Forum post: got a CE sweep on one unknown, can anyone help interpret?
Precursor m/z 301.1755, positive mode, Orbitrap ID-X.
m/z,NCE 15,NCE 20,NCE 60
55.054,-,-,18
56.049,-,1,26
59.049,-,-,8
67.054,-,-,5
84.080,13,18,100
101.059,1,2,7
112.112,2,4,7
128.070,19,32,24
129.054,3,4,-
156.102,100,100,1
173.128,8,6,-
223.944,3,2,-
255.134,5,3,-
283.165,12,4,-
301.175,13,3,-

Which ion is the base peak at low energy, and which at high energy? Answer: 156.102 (C8H14NO2+) and 84.080 (C5H10N+), respectively.
1. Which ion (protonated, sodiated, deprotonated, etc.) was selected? [M+H]+
2. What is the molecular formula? C14H24N2O5
3. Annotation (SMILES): CCOC(=O)N1CCC(NC(=O)CC(C)CC(=O)O)CC1
